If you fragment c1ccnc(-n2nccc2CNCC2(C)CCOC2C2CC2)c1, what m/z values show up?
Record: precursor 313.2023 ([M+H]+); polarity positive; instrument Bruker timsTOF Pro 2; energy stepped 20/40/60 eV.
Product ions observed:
{"peaks": [[78.0348,0.05],[105.0456,0.09],[118.0533,0.04],[131.0611,0.36],[157.0644,0.04],[158.0724,1.00],[187.0990,0.61],[313.2029,0.22]]}
